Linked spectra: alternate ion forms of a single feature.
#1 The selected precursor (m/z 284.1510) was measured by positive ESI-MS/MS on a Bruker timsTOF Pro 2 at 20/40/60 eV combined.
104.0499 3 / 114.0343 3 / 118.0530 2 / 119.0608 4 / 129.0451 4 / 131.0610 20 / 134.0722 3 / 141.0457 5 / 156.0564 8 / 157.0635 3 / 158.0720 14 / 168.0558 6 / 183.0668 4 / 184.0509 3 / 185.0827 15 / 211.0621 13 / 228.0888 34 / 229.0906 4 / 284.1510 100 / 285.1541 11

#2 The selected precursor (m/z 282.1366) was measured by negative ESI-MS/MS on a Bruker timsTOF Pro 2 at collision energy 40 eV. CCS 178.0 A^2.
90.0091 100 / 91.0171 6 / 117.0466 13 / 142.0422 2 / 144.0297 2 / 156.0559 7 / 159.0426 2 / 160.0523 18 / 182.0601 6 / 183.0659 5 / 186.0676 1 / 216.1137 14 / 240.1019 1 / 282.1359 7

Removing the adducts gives 283.1437 from 284.1510 as [M+H]+; 283.1439 from 282.1366 as [M-H]-.
1. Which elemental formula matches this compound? C15H17N5O
2. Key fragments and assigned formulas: from the [M+H]+ precursor, 228.0888 C11H10N5O+; 211.0621 C11H7N4O+; 185.0827 C10H9N4+; 158.0720 C9H8N3+; 156.0564 C9H6N3+
3. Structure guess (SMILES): CC(C)(C)NC(=O)c1ccc(-n2ncc(C#N)c2N)cc1
